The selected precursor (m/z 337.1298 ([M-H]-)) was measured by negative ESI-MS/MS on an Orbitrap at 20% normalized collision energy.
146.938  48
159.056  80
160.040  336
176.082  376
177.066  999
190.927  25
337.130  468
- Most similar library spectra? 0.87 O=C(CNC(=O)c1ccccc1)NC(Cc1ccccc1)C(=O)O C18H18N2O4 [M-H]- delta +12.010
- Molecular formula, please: C18H18N4O3
- Main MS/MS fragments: 177.066 C9H9N2O2-, 176.082 C9H10N3O-, 160.040 C9H6NO2-
- What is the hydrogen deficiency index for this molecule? 12
- Groups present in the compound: amide; benzene ring
- Propose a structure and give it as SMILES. c1ccccc1C(=O)NCC(=O)NN=Cc1ccc(NC(C)=O)cc1
